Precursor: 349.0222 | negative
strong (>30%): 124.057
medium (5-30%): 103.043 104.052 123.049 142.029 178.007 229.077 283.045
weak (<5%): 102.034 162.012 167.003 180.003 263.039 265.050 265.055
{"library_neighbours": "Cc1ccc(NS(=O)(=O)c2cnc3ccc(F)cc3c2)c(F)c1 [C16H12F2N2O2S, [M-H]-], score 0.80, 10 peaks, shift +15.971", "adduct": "[M-H]-", "candidate_formulas": "C9H12ClN6O5P (-0.2 ppm), C16H12ClFN2O2S (+0.8 ppm), C11H7ClF4N6O (-3.2 ppm); 140 CHNOPSFCl formulas within 10 ppm", "formula": "C16H12ClFN2O2S", "fragments": "124.057 C7H7FN-, 103.043 C7H5N-", "smiles": "Cc1ccc(NS(=O)(=O)c2ccc(Cl)c3ncccc23)c(F)c1", "instrument": "Bruker timsTOF Pro 2", "collision_energy": "60 eV", "ccs": "174.4"}
